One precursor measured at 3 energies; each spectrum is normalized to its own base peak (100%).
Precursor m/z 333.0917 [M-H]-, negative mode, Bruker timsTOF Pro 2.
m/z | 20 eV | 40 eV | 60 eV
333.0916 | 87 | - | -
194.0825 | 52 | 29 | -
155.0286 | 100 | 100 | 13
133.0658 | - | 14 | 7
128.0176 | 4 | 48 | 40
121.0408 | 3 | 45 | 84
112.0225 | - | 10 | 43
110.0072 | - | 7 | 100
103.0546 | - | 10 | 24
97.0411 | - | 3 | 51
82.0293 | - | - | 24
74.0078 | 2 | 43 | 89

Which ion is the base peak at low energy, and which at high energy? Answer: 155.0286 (C6H7N2OS-) and 110.0072 (C5H4NS-), respectively.
Fragments: 194.0825 C10H12NO3-; 155.0286 C6H7N2OS-; 133.0658 C9H9O-; 112.0225 C5H6NS-; 110.0072 C5H4NS-; 103.0546 C8H7-; 82.0293 C4H4NO-
Formula: C16H18N2O4S
Smiles: COc1ccc(C(CC(=O)O)NC(=O)CCc2nccs2)cc1
Name: 3-(4-methoxyphenyl)-3-[3-(1,3-thiazol-2-yl)propanamido]propanoic acid
